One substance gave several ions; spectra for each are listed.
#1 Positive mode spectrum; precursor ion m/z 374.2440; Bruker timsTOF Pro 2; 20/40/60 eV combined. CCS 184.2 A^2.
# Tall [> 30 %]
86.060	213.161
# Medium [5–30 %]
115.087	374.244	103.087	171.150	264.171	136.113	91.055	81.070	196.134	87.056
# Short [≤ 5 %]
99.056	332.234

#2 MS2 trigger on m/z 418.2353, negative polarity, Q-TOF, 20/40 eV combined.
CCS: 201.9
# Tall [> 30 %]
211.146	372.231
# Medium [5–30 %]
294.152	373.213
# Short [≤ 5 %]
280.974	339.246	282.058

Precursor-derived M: 373.2367 from 374.2440 as [M+H]+; 373.2371 from 418.2353 as [M+HCOO]-.
- Formula: C21H31N3O3
- Assign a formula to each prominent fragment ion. from the [M+H]+ precursor, 264.171 C14H22N3O2+, 213.161 C11H21N2O2+, 171.150 C9H19N2O+, 115.087 C5H11N2O+, 86.060 C4H8NO+
- SMILES: C(C)(=O)N1CCN(C(=O)NCCCc2ccccc2)CCC12CCOCC2
